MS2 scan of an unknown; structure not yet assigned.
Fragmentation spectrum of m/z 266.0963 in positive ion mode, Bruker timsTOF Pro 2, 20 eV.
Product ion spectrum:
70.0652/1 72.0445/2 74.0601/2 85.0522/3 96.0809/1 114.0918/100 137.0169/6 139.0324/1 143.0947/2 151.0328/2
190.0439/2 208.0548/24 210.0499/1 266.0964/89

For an [M+H]+ ion, the uncharged species has mass 266.0963 - 1.0073 = 265.0890 Da.
formula_candidates=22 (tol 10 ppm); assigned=C12H15N3O2S; error=+2.0 ppm; rdbe=7
Fragment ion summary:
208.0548 C9H10N3OS+, loss of C3H6O
137.0169 C6H5N2S+, loss of C6H11NO2
114.0918 C6H12NO+, loss of C6H4N2OS
Proposed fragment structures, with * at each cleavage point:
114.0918 *CN1CCOC(C)C1
Compound: O=C(CN1CCOC(C)C1)Nc1sccc1C#N; Formula: C12H15N3O2S
